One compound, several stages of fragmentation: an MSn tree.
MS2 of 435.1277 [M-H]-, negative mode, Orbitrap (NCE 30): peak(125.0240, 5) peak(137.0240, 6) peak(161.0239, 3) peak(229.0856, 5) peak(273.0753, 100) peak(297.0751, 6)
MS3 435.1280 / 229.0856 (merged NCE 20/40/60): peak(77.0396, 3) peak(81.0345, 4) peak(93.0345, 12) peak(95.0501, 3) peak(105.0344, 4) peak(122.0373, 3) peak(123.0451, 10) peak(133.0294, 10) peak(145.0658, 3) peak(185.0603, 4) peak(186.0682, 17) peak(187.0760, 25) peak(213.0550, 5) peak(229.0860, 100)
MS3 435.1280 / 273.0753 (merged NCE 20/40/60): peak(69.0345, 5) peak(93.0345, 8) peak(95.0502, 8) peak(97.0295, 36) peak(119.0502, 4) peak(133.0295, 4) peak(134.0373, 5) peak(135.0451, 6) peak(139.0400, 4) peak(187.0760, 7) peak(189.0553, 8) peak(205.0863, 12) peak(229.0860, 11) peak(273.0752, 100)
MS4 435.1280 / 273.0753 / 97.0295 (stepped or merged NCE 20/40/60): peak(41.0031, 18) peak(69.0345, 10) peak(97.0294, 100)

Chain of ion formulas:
C21H23O10-, minus C7H10O7 gives C14H13O3-
C21H23O10-, minus C6H10O5 gives C15H13O5-, minus C10H8O3 gives C5H5O2-
{"formula": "C21H24O10", "class": "Flavonoids / Flavonoid glycosides", "np_class": "Shikimates and Phenylpropanoids > Flavonoids", "smiles": "OCC1OC(Oc2cc(O)c3c(c2)OC(c2ccc(O)cc2)C(O)C3)C(O)C(O)C1O", "reported_from": "Wisteria floribunda"}
